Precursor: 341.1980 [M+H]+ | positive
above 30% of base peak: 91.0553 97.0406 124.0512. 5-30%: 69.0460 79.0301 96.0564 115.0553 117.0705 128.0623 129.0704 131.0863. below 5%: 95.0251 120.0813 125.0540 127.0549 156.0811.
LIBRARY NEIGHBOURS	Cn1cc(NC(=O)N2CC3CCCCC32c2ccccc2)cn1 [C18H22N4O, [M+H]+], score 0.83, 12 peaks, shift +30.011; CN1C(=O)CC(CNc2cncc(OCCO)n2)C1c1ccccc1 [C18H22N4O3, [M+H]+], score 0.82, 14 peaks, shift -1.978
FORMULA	C19H24N4O2
FRAGMENTS	124.0512 C5H6N3O+, 97.0406 C4H5N2O+, 91.0553 C7H7+
RDBE	10
SMILES	O(c1nccnc1NCC1CC(=O)N(C)C1c1ccccc1)C(C)C
NAME	1-methyl-5-phenyl-4-({[3-(propan-2-yloxy)pyrazin-2-yl]amino}methyl)pyrrolidin-2-one
INSTRUMENT	Bruker timsTOF Pro 2
COLLISION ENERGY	60 eV
CCS	186.5
